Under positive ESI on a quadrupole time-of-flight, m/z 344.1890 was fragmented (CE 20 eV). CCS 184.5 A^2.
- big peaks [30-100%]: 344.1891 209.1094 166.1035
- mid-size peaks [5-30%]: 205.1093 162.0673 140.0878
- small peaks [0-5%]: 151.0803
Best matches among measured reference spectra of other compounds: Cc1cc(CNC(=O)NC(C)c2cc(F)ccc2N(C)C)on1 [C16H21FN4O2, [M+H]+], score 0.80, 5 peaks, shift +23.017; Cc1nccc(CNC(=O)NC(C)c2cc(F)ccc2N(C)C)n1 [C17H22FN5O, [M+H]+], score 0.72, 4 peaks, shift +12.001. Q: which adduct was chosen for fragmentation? [M+H]+. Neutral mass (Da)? 343.1808. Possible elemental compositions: C20H26ClN3 (+0.6 ppm), C15H31F2NOS2 (+0.6 ppm), C18H22FN5O (+2.6 ppm), C17H26FNO5 (+6.5 ppm); 36 CHNOPSFCl formulas within 10 ppm. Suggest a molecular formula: C18H22FN5O. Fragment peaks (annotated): 209.1094 C11H14FN2O+; 205.1093 C10H13N4O+; 166.1035 C10H13FN+; 162.0673 C8H8N3O+; 140.0878 C8H11FN+. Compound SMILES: CC(NC(=O)N1CCc2nccnc2C1)c1cc(F)ccc1N(C)C.
